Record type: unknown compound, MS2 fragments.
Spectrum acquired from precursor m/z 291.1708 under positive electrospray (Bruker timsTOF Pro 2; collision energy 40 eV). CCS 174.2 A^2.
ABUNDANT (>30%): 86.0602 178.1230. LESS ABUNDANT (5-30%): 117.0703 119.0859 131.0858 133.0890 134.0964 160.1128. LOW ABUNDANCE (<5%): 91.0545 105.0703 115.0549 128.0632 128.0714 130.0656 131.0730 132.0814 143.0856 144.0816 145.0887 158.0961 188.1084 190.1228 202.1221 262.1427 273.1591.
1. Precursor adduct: [M+H]+
2. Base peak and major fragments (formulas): 178.1230 C11H16NO+, 160.1128 C11H14N+, 134.0964 C9H12N+, 133.0890 C9H11N+, 131.0858 C10H11+, 119.0859 C9H11+, 117.0703 C9H9+, 86.0602 C4H8NO+
3. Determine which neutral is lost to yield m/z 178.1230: C5H7NO2
4. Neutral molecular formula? C16H22N2O3
5. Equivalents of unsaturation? 7
6. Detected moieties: amide, secondary amine, benzene ring, morpholine
7. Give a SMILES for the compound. Cc1ccccc1C1CN(C(=O)C2CNCCO2)CCO1
